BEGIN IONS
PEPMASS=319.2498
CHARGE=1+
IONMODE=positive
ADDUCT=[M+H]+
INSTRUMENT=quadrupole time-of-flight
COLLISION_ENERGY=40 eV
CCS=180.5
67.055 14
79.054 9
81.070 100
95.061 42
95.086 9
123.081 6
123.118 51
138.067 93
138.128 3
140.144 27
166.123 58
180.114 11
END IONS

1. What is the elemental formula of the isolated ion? C18H31N4O+
2. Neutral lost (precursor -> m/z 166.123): C8H15N3
3. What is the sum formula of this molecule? C18H30N4O
4. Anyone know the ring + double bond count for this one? 6
5. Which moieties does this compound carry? urea; pyrrolidine; pyrazole
6. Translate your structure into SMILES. CC1CC2CCCCC2N1C(=O)NCCc1ccn(C(C)C)n1
7. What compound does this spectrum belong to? 2-methyl-N-{2-[1-(propan-2-yl)-1H-pyrazol-3-yl]ethyl}-octahydro-1H-indole-1-carboxamide
